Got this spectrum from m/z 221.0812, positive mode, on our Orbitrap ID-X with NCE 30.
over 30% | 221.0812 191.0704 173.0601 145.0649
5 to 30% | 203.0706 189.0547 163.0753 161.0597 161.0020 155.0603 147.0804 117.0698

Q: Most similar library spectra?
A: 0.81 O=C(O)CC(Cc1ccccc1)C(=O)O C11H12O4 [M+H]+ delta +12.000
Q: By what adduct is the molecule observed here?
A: [M+H-H2O]+
Q: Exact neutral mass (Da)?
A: 238.0841
Q: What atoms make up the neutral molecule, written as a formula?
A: C12H14O5
Q: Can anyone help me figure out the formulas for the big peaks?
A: 191.0704 C11H11O3+, 173.0601 C11H9O2+, 145.0649 C10H9O+
Q: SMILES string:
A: OCc1c(OC)cc2c(c1O)C(=O)CCC2O
